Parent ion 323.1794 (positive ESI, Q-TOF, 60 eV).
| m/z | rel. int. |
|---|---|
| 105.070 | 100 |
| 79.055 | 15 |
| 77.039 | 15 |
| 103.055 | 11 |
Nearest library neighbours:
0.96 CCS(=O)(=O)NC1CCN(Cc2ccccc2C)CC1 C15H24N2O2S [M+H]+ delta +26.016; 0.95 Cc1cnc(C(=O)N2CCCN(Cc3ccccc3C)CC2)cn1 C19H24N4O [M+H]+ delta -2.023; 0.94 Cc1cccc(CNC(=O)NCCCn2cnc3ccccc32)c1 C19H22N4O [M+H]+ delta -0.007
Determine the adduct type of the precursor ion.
[M+H]+
Monoisotopic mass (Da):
322.1715
Possible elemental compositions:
C17H26N2O2S (+1.9 ppm), C14H25ClF2N4 (-4.5 ppm), C13H26N2O7 (-5.8 ppm), C17H23FN2O3 (+8.9 ppm), C14H28Cl2N4 (+9.4 ppm); 29 CHNOPSFCl formulas within 10 ppm
Formula:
C17H26N2O2S
What's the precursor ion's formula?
C17H27N2O2S+
Peak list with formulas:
105.070 C8H9+, 103.055 C8H7+, 79.055 C6H7+, 77.039 C6H5+
Are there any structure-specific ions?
77.039 = phenyl
Index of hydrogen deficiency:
6
Structure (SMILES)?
Cc1cccc(CN2CCC(N3CCS(=O)(=O)CC3)CC2)c1
Compound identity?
4-{1-[(3-methylphenyl)methyl]piperidin-4-yl}-1lambda6-thiomorpholine-1,1-dione
